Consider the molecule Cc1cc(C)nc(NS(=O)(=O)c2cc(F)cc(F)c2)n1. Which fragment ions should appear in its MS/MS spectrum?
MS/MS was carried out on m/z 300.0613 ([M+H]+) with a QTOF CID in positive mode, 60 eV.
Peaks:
mz: 123.080 | int: 171; mz: 113.021 | int: 179 | assignment: C6H3F2+; mz: 106.053 | int: 38
mz: 105.046 | int: 20; mz: 96.069 | int: 819; mz: 95.061 | int: 999
mz: 83.062 | int: 81; mz: 82.066 | int: 38; mz: 80.050 | int: 61
